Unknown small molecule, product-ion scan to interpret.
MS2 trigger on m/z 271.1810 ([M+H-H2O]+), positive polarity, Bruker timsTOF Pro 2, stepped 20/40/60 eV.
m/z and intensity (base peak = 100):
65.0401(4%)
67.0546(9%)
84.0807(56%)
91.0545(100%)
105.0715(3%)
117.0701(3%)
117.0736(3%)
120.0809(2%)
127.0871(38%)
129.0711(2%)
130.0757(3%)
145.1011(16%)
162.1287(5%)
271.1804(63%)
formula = C17H24N2O2
smiles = O=C(NCC1(O)CCC1)NC(Cc1ccccc1)C1CC1
